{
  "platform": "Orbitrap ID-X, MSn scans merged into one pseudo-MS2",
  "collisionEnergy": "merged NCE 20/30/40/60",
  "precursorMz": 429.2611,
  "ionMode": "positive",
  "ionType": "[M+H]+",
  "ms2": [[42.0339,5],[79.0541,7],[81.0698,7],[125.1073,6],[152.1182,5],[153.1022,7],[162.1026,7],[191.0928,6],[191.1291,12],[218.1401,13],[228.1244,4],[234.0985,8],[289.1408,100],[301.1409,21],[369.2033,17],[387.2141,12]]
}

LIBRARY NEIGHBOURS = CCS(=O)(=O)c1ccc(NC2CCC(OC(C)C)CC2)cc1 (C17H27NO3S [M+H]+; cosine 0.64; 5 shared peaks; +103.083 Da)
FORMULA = C22H32N6O3
PRECURSOR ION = C22H33N6O3+
FRAGMENTS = 387.2141 C19H27N6O3+; 369.2033 C19H25N6O2+; 301.1409 C14H17N6O2+; 289.1408 C13H17N6O2+; 79.0541 C6H7+
SMILES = CCc1cc(CC)n(-c2nc3c(c(=O)n(CC(=O)C(C)(C)C)c(=O)n3C)n2C(C)C)n1
